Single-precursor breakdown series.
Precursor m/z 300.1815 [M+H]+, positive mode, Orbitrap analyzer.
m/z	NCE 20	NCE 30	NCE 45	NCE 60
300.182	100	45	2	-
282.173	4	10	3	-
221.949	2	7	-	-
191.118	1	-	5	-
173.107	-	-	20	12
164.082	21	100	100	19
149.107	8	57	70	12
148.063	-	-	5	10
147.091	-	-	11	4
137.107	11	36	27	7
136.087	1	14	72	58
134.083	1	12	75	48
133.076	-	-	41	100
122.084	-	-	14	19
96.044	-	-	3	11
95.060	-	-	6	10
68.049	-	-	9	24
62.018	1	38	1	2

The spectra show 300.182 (C16H22N5O+) as the strongest signal at low energy, with 133.076 (C8H9N2+) taking its place at high energy.
FORMULA	C16H21N5O
SMILES	Cc1nc2n(n1)CC(C(=O)Nc1ccccc1N(C)C)CC2
